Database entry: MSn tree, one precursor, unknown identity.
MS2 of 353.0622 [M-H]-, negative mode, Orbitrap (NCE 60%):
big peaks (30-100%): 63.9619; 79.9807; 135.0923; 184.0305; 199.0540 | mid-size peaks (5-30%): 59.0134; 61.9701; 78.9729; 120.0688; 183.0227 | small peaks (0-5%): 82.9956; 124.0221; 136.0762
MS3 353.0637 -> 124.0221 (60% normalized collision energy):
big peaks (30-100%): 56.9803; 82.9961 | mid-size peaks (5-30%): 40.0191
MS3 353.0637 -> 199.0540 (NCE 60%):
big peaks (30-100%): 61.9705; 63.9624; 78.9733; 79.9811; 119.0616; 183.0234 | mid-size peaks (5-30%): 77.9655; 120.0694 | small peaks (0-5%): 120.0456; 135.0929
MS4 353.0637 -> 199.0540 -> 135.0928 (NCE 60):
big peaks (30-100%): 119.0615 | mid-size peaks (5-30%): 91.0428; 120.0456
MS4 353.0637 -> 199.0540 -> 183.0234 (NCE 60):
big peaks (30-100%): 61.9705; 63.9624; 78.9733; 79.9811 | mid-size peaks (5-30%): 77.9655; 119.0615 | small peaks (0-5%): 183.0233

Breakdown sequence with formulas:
C15H17N2O4S2- -(C9H11NO4S)-> C6H6NS-
C15H17N2O4S2- -(C7H6O2S)-> C8H11N2O2S- -(CH4)-> C7H7N2O2S-
Provide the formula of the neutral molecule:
C15H18N2O4S2
Top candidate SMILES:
CN(C)c1cccc(S(=O)(=O)NC(CC(=O)O)c2cccs2)c1
